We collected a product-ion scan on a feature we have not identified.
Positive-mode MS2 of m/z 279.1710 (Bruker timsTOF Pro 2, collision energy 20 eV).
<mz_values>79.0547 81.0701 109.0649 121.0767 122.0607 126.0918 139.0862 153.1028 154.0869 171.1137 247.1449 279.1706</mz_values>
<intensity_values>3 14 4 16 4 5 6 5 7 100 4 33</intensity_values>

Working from [M+H]+: M = 279.1710 - 1.0073 = 278.1637 Da.
The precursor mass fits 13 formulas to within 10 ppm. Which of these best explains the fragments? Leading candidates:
C8H22N8OS 0.0 ppm, 88%
C15H22N2O3 +2.4 ppm, 100%
C9H23N6O2P +6.2 ppm, 88%
C8H19FN8O2 +8.0 ppm, 88%
Best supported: C15H22N2O3, mass error +2.4 ppm, RDBE 6.
Explaining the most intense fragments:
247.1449 C14H19N2O2+, loss of methanol (CH4O)
171.1137 C8H15N2O2+, loss of C7H8O
153.1028 C8H13N2O+, loss of C7H10O2
139.0862 C7H11N2O+, loss of C8H12O2
121.0767 C7H9N2+, loss of C8H14O3
109.0649 C7H9O+, loss of C8H14N2O2
81.0701 C6H9+, loss of C9H14N2O3
79.0547 C6H7+, loss of C9H16N2O3
Substructures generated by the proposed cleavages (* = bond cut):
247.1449 *CC1(c2noc(C3CC3C3CC3)n2)CCOCC1
81.0701 *C1CC1C1CC1
79.0547 *C1CC1C1CC1
Verdict: COCC1(c2noc(C3CC3C3CC3)n2)CCOCC1 (formula C15H22N2O3).
